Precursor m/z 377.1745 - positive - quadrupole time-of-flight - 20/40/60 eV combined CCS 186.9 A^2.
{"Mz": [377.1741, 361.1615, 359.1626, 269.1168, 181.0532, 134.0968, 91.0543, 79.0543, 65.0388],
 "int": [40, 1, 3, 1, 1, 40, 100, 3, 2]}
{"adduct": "[M+H]+", "formula": "C19H25ClN4O2", "groups": "amide; alcohol; tertiary amine; benzene ring; pyrazole; aryl chloride", "smiles": "CN(CC(=O)NC1CC(Cn2cc(Cl)cn2)CC1O)Cc1ccccc1"}
